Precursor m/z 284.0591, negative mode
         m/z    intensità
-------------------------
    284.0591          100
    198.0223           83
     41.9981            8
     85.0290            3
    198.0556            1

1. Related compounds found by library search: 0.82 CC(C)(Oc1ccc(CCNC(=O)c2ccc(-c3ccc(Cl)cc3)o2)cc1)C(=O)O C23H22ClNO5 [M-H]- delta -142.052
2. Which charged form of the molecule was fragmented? [M-H]-
3. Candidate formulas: C13H8FN5O2 (+0.6 ppm), C9H13F2NO7 (+1.3 ppm), C15H12ClN3O (-1.8 ppm), C12H15NO5S (-2.5 ppm), C16H7N5O (+4.6 ppm); 14 CHNOPSFCl formulas within 5 ppm
4. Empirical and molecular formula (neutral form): C12H15NO5S
5. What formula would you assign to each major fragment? 198.0223 C8H8NO3S-, 85.0290 C4H5O2-, 41.9981 CNO-
6. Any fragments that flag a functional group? 41.9981 = cyanate
7. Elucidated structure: c1cc(S(C)(=O)=O)ccc1C(=O)NCC(C)C(=O)O
8. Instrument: Orbitrap ID-X
9. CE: NCE 20%
